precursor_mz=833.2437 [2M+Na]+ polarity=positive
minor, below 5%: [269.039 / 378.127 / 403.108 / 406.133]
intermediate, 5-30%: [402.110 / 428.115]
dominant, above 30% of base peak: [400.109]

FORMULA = C21H19N5O2S
GROUPS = amide; benzene ring; thiazole; pyrimidine; alkyne
SMILES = C#CCCC1(CCNC(=O)c2cnc3sc(Cc4ccccc4)cn3c2=O)N=N1
NAME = 2-benzyl-N-{2-[3-(but-3-yn-1-yl)-3H-diazirin-3-yl]ethyl}-5-oxo-5H-[1,3]thiazolo[3,2-a]pyrimidine-6-carboxamide
INSTRUMENT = Bruker timsTOF Pro 2
COLLISION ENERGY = 40 eV
CCS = 286.7
